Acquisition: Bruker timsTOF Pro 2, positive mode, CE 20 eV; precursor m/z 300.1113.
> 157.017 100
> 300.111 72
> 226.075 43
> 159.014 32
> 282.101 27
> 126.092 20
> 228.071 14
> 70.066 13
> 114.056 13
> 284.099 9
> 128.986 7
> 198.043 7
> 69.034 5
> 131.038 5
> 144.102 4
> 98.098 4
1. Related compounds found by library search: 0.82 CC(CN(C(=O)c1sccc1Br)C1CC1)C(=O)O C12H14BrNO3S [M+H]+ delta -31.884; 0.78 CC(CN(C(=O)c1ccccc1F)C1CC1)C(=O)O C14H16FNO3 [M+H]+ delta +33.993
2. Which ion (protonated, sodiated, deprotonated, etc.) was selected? [M+H]+
3. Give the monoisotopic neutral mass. 299.1037
4. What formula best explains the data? C13H18ClN3O3
5. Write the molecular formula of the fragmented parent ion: C13H19ClN3O3+
6. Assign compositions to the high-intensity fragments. 282.101 C13H17ClN3O2+, 226.075 C10H13ClN3O+, 198.043 C8H9ClN3O+, 157.017 C6H6ClN2O+, 128.986 C4H2ClN2O+, 126.092 C7H12NO+, 114.056 C5H8NO2+, 70.066 C4H8N+
7. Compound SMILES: C(=O)(c1c(Cl)cnn1CC)N(CC(C)C(=O)O)C1CC1
